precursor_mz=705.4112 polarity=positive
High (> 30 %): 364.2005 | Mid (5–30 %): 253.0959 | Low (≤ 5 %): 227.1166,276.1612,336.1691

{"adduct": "[2M+Na]+", "neutral_mass": "341.2103", "formula": "C20H27N3O2", "precursor_ion": "C40H54N6NaO4+", "smiles": "O=C(NCc1cccc(NC(=O)C2CCC2)c1)NCC1CC=CCC1", "name": "N-{3-[({[(cyclohex-3-en-1-yl)methyl]carbamoyl}amino)methyl]phenyl}cyclobutanecarboxamide", "instrument": "Bruker timsTOF Pro 2", "collision_energy": "60 eV", "ccs": "261.1"}
